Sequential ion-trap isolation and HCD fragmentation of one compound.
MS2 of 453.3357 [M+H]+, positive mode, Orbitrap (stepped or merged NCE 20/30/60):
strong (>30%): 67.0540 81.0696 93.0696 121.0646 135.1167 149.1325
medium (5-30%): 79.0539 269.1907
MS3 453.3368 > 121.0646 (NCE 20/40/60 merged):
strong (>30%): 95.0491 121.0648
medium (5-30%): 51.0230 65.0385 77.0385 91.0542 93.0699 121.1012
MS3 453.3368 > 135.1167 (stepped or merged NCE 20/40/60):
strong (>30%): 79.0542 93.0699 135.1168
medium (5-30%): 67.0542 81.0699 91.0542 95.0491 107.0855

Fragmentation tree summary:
C30H45O3+ -(C22H36O2)-> C8H9O+
C30H45O3+ -(C20H30O3)-> C10H15+
- Neutral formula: C30H44O3
- Give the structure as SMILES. C=CCCCCCCCCC(=O)OC1CCC2C3CCC4=CC(=O)C=CC4(C)C3CCC12C
- Compound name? Boldenone undecylenate
